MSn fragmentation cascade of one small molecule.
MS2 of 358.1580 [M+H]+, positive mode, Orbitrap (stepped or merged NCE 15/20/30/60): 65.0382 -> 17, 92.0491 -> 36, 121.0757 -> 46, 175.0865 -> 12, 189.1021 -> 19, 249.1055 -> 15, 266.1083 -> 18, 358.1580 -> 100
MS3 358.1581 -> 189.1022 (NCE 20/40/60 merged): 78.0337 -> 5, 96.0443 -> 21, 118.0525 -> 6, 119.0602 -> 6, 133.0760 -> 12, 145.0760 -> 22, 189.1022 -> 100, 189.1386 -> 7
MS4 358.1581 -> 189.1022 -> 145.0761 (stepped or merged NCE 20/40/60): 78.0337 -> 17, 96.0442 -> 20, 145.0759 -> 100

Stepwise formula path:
C19H24N3O2S+ -(C8H11NOS)-> C11H13N2O+ -(C2H4O)-> C9H9N2+
Q: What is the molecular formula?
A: C19H23N3O2S
Q: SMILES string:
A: C12(CCS(=O)(=Nc3ccccc3)CC1)CN(c1ccccn1)CCO2
